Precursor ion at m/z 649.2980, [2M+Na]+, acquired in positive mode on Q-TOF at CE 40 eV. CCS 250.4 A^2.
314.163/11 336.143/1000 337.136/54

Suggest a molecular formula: C16H19N5O2
Give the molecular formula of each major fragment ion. 336.143 C16H19N5NaO2+
